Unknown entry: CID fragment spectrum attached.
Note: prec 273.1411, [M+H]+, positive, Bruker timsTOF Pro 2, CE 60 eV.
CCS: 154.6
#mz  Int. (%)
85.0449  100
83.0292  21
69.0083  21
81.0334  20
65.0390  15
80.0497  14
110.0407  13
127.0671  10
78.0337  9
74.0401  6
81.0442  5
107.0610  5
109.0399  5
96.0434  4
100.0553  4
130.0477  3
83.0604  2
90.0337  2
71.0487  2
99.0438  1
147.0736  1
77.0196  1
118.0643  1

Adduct [M+H]+ -> M = 273.1411 - 1.0073 = 272.1338 Da
18 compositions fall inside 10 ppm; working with C13H18F2N2O2 (+0.7 ppm; RDBE 5).
Main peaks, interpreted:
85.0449 C5H6F+, loss of C8H13FN2O2
83.0292 C5H4F+, loss of C8H15FN2O2
81.0334 C5H5O+, loss of C8H14F2N2O
69.0083 C2HN2O+, loss of C11H18F2O
65.0390 C5H5+, loss of C8H14F2N2O2
Each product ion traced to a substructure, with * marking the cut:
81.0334 *COC1CC(*)C1
69.0083 *c1noc(*)n1
The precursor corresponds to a C13H18F2N2O2 species with structure CCOC1CC(c2nc(C3CCC(F)(F)C3)no2)C1.
Stereochemistry: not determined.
